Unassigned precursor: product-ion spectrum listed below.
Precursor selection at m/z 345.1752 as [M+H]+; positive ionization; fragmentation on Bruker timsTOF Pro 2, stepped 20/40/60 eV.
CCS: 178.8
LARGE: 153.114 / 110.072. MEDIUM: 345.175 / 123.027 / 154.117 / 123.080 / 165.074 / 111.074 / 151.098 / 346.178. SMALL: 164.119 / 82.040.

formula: C18H24N4OS
smiles: CC(C)C(Sc1ccccc1)C(=O)N(C)Cc1nnc2n1CCC2
